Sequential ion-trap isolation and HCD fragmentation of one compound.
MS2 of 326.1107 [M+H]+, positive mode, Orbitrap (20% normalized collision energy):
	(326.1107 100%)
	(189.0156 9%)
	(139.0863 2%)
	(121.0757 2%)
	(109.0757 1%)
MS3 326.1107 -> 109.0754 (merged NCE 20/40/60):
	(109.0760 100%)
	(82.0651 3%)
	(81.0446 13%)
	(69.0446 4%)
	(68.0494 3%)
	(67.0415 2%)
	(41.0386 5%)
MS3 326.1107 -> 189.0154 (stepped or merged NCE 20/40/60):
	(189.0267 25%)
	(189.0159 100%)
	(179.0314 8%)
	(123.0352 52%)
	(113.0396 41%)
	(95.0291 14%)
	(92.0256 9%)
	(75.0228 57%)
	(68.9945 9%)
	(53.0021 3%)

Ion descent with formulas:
C15H15F3N3O2+ -(C9H6F3NO2)-> C6H9N2+
C15H15F3N3O2+ -(C7H11N3)-> C8H4F3O2+
Best-fit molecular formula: C15H14F3N3O2
Canonical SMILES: O=C(c1cccc(OC(F)(F)F)c1)N1CC(Cn2ccnc2)C1
